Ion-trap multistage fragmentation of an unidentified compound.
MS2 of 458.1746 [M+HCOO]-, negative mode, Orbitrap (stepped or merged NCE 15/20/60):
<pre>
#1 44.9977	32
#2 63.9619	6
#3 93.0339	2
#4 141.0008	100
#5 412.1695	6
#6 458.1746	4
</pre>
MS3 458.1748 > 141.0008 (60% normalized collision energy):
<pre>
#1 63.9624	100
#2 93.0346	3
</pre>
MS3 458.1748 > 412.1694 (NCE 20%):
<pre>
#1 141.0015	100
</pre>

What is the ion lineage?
C23H28N3O5S- -(C17H23N3O3)-> C6H5O2S-
C23H28N3O5S- -(CH2O2)-> C22H26N3O3S-
FORMULA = C22H27N3O3S
SMILES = O=C(Nc1ccc2c(c1)CCCN2S(=O)(=O)c1ccccc1)NC1CCCCC1
